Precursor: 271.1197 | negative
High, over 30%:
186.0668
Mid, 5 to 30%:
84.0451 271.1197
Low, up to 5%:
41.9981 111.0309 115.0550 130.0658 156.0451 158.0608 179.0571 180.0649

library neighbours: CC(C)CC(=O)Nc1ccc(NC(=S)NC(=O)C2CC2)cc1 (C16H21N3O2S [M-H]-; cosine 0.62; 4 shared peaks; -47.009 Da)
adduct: [M-H]-
formula: C14H16N4O2
rdbe: 9
groups: amide; benzene ring
smiles: O=C(NC(Cc1ccccc1)c1n[nH]c(=O)[nH]1)C1CC1
instrument: Orbitrap ID-X
collision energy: 30% (normalized)
